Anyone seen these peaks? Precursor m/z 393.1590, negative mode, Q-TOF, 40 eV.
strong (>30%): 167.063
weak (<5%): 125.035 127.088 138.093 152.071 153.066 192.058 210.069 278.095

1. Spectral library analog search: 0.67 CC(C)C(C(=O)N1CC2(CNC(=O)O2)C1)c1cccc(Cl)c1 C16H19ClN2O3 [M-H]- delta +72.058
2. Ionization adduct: [M-H]-
3. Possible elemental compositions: C20H27ClN2O4 (+0.9 ppm), C19H22N8S (-6.4 ppm), C14H24F6N4S (+9.4 ppm); 118 CHNOPSFCl formulas within 10 ppm
4. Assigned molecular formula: C20H27ClN2O4
5. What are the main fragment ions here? 167.063 C10H12Cl-, 152.071 C8H10NO2-
6. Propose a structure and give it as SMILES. c1(Cl)cccc(C(C(=O)NC2CCN(C(C(=O)O)C(C)C)C2=O)C(C)C)c1
